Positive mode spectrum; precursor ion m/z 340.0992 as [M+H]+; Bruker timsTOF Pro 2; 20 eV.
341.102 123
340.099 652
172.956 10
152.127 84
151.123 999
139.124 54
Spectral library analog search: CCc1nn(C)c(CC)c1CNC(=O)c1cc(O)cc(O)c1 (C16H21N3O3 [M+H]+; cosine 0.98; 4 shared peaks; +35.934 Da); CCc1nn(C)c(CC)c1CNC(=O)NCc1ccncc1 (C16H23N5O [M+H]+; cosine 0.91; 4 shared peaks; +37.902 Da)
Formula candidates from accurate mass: C16H19Cl2N3O (+4.1 ppm), C11H19Cl2F4N3 (+8.0 ppm), C8H18Cl2F3N7 (-9.9 ppm); 78 CHNOPSFCl formulas within 10 ppm
Formula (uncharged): C16H19Cl2N3O
Identify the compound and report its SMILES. CCc1nn(C)c(CC)c1CNC(=O)c1c(Cl)cccc1Cl
Name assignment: 2,6-dichloro-N-[(3,5-diethyl-1-methyl-1H-pyrazol-4-yl)methyl]benzamide
